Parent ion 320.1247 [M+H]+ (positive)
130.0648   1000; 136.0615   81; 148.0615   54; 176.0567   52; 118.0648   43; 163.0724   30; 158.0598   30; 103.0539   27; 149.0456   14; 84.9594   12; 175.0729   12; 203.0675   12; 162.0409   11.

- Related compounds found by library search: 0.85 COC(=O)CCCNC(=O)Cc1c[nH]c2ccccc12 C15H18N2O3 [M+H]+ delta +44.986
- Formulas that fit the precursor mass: C12H18FN3O6 (-1.7 ppm), C11H13F4N7 (+1.8 ppm), C16H13N7O (-2.3 ppm), C13H22NO6P (-3.3 ppm), C13H22FN3OS2 (-4.4 ppm); 24 CHNOPSFCl formulas within 5 ppm
- From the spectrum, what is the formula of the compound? C16H13N7O
- Fragment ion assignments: 163.0724 C6H7N6+, 158.0598 C10H8NO+, 148.0615 C6H6N5+, 130.0648 C9H8N+, 118.0648 C8H8N+
- Proposed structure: O=C(Cn1ccc2ccccc21)Nc1cc(-n2cncn2)ncn1
- Instrument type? Orbitrap ID-X
- Collision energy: NCE 60%
